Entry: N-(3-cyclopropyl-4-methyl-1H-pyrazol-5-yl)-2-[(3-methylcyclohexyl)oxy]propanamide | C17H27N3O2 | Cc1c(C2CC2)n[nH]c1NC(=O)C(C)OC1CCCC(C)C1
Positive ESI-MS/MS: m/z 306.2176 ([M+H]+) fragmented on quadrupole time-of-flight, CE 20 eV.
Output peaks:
|| mz || Relative intensity ||
|| 97.1021 || 4 ||
|| 138.1035 || 11 ||
|| 164.1190 || 6 ||
|| 192.1140 || 15 ||
|| 210.1245 || 100 ||
|| 306.2180 || 30 ||
CCS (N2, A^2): 183.6
